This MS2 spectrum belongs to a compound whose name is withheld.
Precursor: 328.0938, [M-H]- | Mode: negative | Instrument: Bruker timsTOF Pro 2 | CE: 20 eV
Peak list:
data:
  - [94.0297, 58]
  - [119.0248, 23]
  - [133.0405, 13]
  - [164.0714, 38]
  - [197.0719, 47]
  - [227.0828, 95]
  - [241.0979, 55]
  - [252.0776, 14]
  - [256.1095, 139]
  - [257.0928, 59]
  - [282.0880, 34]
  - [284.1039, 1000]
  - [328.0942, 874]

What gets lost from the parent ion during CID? CO2 (carbon dioxide) to 284.1039
Candidate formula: C16H15N3O5
Top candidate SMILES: COc1ccnc(C(=O)Nc2ccc(C(=O)NCC(=O)O)cc2)c1
